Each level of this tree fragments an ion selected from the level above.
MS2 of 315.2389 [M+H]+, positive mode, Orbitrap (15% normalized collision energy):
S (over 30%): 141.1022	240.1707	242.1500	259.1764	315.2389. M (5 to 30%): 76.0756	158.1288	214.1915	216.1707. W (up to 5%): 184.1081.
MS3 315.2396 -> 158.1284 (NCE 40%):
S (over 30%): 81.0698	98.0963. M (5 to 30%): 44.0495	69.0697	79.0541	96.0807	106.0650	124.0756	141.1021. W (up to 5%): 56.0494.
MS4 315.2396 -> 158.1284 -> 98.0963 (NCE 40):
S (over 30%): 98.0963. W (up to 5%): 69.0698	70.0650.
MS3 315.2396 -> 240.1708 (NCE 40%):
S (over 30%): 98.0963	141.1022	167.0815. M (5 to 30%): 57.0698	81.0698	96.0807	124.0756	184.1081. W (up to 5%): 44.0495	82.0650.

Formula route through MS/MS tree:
C15H31N4O3+ -(C8H15NO2)-> C7H16N3O+ -(CH4N2O)-> C6H12N+
C15H31N4O3+ -(C3H9NO)-> C12H22N3O2+
1. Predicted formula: C15H30N4O3
2. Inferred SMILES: COCCNC(=O)NCC1CCN(C(=O)NC(C)(C)C)CC1
